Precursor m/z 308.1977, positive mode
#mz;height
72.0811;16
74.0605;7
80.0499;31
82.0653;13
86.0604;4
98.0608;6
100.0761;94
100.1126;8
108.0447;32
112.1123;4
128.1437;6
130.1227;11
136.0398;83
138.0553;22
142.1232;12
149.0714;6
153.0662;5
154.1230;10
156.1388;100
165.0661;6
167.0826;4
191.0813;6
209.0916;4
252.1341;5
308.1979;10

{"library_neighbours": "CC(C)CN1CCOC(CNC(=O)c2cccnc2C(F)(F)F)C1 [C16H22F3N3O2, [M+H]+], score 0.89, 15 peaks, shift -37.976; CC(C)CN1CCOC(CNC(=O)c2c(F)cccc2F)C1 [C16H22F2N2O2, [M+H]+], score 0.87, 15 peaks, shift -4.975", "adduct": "[M+H]+", "candidate_formulas": "C13H26FN3O4 (-1.0 ppm), C16H25N3O3 (+2.7 ppm), C14H27F2N3S (+3.4 ppm), C14H22FN7 (-5.4 ppm), C11H26ClN7O (+5.5 ppm); 14 CHNOPSFCl formulas within 10 ppm", "formula": "C16H25N3O3", "fragments": "156.1388 C9H18NO+, 136.0398 C7H6NO2+, 100.0761 C5H10NO+", "diagnostic_ions": "100.0761 = methylene-morpholinium", "smiles": "C(=O)(NCC1CN(CC(C)C)CCO1)c1ccn(C)c(=O)c1", "name": "1-methyl-N-{[4-(2-methylpropyl)morpholin-2-yl]methyl}-2-oxo-1,2-dihydropyridine-4-carboxamide", "instrument": "Bruker timsTOF Pro 2", "collision_energy": "40 eV", "ccs": "176.5"}
